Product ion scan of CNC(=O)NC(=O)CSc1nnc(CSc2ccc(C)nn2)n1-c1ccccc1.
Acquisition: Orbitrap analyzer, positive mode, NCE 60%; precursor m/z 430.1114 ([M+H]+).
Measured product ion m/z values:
peak 115.050 69
peak 117.057 26
peak 148.021 100
peak 173.017 37
peak 174.024 46
peak 175.032 27
peak 189.035 22
peak 202.043 98
